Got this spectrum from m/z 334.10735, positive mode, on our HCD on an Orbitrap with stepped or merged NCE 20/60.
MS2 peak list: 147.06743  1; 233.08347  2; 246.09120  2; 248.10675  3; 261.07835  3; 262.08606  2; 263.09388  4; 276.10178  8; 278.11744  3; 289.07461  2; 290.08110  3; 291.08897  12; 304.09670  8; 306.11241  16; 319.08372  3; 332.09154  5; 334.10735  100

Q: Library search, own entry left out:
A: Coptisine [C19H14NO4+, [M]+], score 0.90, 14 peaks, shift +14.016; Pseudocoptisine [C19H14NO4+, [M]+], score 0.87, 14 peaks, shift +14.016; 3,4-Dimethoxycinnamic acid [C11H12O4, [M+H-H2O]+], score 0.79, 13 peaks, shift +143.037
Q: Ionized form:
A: [M]+
Q: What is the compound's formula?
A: C20H16NO4+
Q: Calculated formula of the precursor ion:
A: C20H16NO4+
Q: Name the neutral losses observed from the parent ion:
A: CO (carbon monoxide) to 306.11241, CH2O (formaldehyde) to 304.09670
Q: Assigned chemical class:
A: Alkaloids and derivatives > Protoberberine alkaloids and derivatives
Q: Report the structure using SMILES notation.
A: Cc1c2[n+](cc3c4c(ccc13)OCO4)CCc1cc3c(cc1-2)OCO3
Q: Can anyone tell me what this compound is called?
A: Corysamine
Q: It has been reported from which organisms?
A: Stylophorum lasiocarpum, Stylophorum diphyllum, among others
